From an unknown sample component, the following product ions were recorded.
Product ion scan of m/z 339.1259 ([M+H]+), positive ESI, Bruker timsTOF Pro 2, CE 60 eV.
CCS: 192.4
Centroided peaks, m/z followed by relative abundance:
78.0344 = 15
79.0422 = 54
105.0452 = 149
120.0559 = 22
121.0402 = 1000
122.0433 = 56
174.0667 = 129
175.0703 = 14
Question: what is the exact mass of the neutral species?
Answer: 338.1179
Question: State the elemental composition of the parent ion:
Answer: C18H16FN4O2+
Question: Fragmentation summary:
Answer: 174.0667 C9H8N3O+
Question: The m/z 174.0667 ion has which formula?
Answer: C9H8N3O+
Question: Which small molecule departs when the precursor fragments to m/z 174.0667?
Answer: C9H8FNO
Question: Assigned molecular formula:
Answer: C18H15FN4O2
Question: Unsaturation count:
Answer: 13
Question: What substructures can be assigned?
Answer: lactam; benzene ring; pyridine; aryl fluoride
Question: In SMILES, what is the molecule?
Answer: CN1C(=O)CC(c2nc(-c3ccncc3)no2)C1c1ccc(F)cc1
